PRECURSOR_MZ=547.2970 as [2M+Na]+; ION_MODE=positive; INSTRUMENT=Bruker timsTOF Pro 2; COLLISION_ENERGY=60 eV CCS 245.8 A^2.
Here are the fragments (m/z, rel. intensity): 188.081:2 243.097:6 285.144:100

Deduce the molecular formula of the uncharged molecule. C12H18N6O
Interpreted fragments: 285.144 C12H18N6NaO+; 243.097 C9H12N6NaO+
Please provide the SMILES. Cc1nnc(CNC(=O)c2ccn(C(C)C)n2)n1C
State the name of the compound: N-[(4,5-dimethyl-4H-1,2,4-triazol-3-yl)methyl]-1-(propan-2-yl)-1H-pyrazole-3-carboxamide
